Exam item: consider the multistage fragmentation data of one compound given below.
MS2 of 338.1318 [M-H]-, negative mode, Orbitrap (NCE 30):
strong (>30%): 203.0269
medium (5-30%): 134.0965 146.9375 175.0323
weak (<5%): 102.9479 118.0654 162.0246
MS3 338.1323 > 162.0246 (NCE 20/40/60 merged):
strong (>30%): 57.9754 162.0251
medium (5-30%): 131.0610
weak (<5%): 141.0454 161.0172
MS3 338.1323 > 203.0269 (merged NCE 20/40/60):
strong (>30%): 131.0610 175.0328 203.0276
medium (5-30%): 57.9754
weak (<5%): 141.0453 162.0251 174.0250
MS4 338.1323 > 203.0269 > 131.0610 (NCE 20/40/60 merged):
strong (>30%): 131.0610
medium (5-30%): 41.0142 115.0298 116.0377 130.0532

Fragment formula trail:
C19H20N3OS- -(C11H14NO)-> C8H6N2S-
C19H20N3OS- -(C9H13N)-> C10H7N2OS- -(C2OS)-> C8H7N2-
1. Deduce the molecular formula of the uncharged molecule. C19H21N3OS
2. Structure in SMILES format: Cc1cccc2[nH]c(SCC(=O)N(c3ccccc3)C(C)C)nc12
